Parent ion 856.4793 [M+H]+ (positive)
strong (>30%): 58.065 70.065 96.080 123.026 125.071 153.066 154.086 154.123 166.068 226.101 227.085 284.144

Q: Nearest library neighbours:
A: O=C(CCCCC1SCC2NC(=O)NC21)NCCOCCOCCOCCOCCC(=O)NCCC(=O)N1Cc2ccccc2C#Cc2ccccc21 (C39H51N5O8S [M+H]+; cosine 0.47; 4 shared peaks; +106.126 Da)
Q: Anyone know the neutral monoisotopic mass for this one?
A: 855.4749
Q: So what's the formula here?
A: C36H65N13O9S
Q: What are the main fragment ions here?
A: 227.085 C10H15N2O2S+; 154.086 C8H12NO2+; 153.066 C7H9N2O2+; 96.080 C6H10N+; 70.065 C4H8N+
Q: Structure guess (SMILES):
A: [N-]=[N+]=NCC(=O)NC(CCCN=C(N)N)C(=O)NCC(=O)NCCCCCC(=O)NCCCOCCOCCOCCCNC(=O)CCCCC1SCC2NC(=O)NC21
Q: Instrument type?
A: Orbitrap ID-X
Q: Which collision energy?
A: NCE 60
